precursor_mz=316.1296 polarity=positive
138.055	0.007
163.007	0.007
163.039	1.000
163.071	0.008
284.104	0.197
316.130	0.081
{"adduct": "[M+H]+", "candidate_formulas": "C16H23ClFNS (-0.2 ppm), C16H17N3O4 (+1.3 ppm), C14H19F2N3OS (+2.0 ppm), C12H24F2NO2PS (-3.2 ppm), C13H21ClF3NO2 (+3.3 ppm); 20 CHNOPSFCl formulas within 5 ppm", "formula": "C16H17N3O4", "precursor_ion": "C16H18N3O4+", "fragments": "284.104 C15H14N3O3+; 163.039 C9H7O3+", "neutral_losses": "CH4O (methanol) to 284.104", "smiles": "COC(=O)c1ccccc1C(=O)N1CCCC1c1nc(C)no1", "instrument": "Orbitrap ID-X", "collision_energy": "15% (normalized)"}
